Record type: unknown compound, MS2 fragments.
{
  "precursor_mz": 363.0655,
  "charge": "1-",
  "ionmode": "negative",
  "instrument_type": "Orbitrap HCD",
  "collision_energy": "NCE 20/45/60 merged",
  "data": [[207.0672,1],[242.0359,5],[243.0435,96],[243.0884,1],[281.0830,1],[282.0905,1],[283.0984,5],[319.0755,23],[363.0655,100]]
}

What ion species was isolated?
[M-H]-
What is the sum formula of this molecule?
C19H13ClN4O2
Annotated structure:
O=C(O)c1cccc(Nc2c(-c3cccc(Cl)c3)nc3cnccn23)c1
